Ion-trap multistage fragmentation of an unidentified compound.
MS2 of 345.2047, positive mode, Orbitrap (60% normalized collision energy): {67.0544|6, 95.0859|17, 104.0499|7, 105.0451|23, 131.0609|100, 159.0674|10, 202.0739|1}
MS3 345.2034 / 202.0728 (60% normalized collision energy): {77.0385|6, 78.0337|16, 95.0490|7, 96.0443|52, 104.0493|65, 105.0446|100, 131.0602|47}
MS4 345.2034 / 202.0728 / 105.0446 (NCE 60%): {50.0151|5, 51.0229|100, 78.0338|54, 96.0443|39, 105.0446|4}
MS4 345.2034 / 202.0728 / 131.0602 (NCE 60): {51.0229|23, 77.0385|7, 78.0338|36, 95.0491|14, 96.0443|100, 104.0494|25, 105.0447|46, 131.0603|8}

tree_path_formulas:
C17H25N6O2+, minus C8H17NO gives C9H8N5O+, minus C3H3N3O gives C6H5N2+
C17H25N6O2+, minus C8H17NO gives C9H8N5O+, minus CHN3O gives C8H7N2+
- Adduct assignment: [M+H]+
- State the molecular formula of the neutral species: C17H24N6O2
- Best-matching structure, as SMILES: COCCC1(NC(=O)NCc2nc(-c3ccccn3)n[nH]2)CCCC1
